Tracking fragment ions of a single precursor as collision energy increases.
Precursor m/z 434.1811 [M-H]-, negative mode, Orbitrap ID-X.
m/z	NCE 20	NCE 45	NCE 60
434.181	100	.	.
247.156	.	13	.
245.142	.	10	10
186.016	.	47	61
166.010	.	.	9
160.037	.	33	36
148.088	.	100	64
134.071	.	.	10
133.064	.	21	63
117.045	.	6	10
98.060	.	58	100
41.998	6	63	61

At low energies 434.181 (C21H23F3N5O2-) dominates the spectrum; 98.060 (C5H8NO-) does so at high energies.
Q: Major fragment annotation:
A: 247.156 C13H19N4O-; 160.037 C7H5F3N-; 148.088 C8H10N3-; 134.071 C7H8N3-; 133.064 C7H7N3-; 117.045 C7H5N2-; 98.060 C5H8NO-; 41.998 CNO-
Q: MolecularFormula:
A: C21H24F3N5O2
Q: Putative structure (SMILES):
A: Cn1c(CNC(=O)C2CCC2)nc2c1CN(C(=O)Nc1ccc(C(F)(F)F)cc1)CC2
